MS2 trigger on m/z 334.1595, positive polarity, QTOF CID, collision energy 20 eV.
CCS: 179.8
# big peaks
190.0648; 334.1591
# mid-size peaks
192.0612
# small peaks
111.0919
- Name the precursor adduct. [M+H]+
- Give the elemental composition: C17H23N3O2S
- Rings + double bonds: 8
- Translate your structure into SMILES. Cc1nn(C)c(C)c1S(=O)(=O)NC1CC(C)(C)c2ccccc21
